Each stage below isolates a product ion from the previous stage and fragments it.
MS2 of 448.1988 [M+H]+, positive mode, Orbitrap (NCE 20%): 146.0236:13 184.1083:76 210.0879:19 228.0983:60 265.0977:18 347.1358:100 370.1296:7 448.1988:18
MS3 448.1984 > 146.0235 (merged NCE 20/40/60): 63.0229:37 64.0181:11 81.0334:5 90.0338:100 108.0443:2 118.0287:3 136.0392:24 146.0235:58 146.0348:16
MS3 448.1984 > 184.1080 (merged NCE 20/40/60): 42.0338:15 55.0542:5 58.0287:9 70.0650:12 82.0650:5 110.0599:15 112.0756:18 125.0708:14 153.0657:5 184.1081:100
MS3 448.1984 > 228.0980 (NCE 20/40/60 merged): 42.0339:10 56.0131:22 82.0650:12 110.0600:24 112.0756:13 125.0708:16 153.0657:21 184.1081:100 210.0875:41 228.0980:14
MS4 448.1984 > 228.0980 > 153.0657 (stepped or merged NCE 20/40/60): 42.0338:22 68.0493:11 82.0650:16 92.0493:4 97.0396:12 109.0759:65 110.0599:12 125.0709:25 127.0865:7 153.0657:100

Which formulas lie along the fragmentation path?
C24H26N5O4+ -(C16H22N4O2)-> C8H4NO2+
C24H26N5O4+ -(C16H12N2O2)-> C8H14N3O2+
1. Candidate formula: C24H25N5O4
2. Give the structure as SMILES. CN1C(=O)NC2(CCN(C(=O)Nc3cccc(C(=O)N4CCc5ccccc54)c3)CC2)C1=O
